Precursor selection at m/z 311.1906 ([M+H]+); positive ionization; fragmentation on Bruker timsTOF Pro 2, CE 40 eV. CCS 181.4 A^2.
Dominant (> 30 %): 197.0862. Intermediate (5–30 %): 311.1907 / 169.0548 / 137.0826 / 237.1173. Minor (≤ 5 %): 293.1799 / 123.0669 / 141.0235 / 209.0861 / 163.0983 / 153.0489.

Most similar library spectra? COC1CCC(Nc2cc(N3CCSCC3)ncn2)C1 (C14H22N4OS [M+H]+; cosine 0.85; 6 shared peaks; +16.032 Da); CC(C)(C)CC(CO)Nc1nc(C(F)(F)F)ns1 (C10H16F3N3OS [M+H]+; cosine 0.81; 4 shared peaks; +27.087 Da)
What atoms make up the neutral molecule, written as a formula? C15H26N4OS
Give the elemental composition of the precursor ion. C15H27N4OS+
Assign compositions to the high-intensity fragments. 197.0862 C8H13N4S+; 169.0548 C6H9N4S+; 137.0826 C6H9N4+
If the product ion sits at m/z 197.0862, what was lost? C7H14O
Notes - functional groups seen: alcohol, thioether, pyrimidine
Proposed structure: CC(C)(C)CC(CO)Nc1cc(N2CCSCC2)ncn1
